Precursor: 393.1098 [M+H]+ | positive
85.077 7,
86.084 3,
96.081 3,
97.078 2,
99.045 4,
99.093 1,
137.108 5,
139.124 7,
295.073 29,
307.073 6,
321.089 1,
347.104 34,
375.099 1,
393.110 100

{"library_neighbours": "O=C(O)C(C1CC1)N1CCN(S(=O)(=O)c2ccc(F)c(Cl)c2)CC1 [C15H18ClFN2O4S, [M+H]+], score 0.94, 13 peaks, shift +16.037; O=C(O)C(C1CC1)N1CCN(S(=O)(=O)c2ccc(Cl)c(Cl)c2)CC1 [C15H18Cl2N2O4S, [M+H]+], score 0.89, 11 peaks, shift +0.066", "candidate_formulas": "C16H19F3N2O4S (+1.9 ppm), C13H27Cl2N2O5P (-2.4 ppm), C16H14F2N6O4 (-4.9 ppm); 183 CHNOPSFCl formulas within 10 ppm", "formula": "C16H19F3N2O4S", "smiles": "O=C(O)C(C1CC1)N1CCN(S(=O)(=O)c2cccc(C(F)(F)F)c2)CC1", "instrument": "Bruker timsTOF Pro 2", "collision_energy": "20/40/60 eV combined", "ccs": "188.4"}
